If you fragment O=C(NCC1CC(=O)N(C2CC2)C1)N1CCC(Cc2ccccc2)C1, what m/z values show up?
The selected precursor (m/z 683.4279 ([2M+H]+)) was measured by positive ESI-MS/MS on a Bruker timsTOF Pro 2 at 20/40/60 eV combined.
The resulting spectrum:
++ 5 to 30%: 181.098	162.128	160.113	143.086	91.055 | +++ over 30%: 342.218	188.108	145.102
CCS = 253.7
